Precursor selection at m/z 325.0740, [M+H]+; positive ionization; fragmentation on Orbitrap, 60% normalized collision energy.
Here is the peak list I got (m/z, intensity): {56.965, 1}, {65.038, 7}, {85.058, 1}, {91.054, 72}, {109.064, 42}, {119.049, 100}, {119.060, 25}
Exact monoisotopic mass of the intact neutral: 324.0666. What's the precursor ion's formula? C18H14ClN2O2+. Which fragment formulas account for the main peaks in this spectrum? 119.049 C8H7O+; 109.064 C7H9O+; 91.054 C7H7+. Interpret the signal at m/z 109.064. C7H9O+. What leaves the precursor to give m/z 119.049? C10H7ClN2O. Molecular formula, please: C18H13ClN2O2. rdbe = 13. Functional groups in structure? ester; benzene ring; aryl chloride. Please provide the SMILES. Cc1ccc(C(=O)Oc2cc(Cl)nnc2-c2ccccc2)cc1.
